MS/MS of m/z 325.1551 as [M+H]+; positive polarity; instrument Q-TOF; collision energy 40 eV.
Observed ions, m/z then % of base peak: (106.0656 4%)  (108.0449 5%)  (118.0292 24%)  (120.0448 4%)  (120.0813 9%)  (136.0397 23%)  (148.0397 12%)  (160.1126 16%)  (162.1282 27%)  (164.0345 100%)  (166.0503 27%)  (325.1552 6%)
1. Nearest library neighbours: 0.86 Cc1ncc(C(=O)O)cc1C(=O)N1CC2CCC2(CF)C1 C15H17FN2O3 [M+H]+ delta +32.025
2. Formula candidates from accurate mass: C19H20N2O3 (+1.3 ppm), C13H22F2N2O5 (-5.7 ppm), C9H18F6N6 (-5.8 ppm); 42 CHNOPSFCl formulas within 10 ppm
3. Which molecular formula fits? C19H20N2O3
4. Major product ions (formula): 166.0503 C8H8NO3+, 164.0345 C8H6NO3+, 162.1282 C11H16N+, 136.0397 C7H6NO2+, 118.0292 C7H4NO+
5. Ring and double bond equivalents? 11
6. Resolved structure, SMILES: Cc1c(C(=O)O)cncc1C(=O)N1CCCC(C)c2ccccc21
7. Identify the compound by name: 4-methyl-5-(5-methyl-2,3,4,5-tetrahydro-1H-1-benzazepine-1-carbonyl)pyridine-3-carboxylic acid
